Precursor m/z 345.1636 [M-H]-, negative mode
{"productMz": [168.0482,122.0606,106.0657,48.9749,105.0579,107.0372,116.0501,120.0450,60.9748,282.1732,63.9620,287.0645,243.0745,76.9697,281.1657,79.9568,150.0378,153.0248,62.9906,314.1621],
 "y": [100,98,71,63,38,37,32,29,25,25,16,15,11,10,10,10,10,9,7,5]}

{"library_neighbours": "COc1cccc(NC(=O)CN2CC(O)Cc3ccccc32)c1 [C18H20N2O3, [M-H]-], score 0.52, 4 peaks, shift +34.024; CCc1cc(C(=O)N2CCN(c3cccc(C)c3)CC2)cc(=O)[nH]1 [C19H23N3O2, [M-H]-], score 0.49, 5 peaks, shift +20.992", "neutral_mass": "346.1715", "formula": "C19H26N2O2S", "precursor_ion": "C19H25N2O2S-", "fragments": "168.0482 C8H10NOS-, 122.0606 C7H8NO-, 106.0657 C7H8N-", "smiles": "C[S+]([O-])Cc1ccccc1NC(=O)NC1CC2CC1C1CCCC21", "instrument": "Orbitrap ID-X", "collision_energy": "NCE 30%"}
